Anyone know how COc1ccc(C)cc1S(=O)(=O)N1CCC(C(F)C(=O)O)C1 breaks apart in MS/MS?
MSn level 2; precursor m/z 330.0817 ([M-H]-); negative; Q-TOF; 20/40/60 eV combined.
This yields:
97.0286:13.6%, 107.0497:4.2%, 121.0524:3.6%, 121.0656:2.2%, 155.0170:2.4%, 166.0343:7.4%, 171.0125:10.9%, 185.0276:25.0%, 200.0383:21.9%, 251.0610:2.2%, 266.0854:5.0%, 286.0918:2.4%, 310.0742:6.9%, 330.0819:100.0%
CCS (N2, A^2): 182.6
